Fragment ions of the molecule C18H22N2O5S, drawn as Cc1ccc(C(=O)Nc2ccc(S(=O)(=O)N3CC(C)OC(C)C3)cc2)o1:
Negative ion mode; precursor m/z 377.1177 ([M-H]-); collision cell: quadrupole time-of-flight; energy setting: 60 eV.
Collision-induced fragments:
81.035 701 C5H5O-
89.026 24
107.038 123 C6H5NO-
117.022 497 C7H3NO-
134.025 133
155.004 56
199.065 999
215.059 85
CCS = 199.1
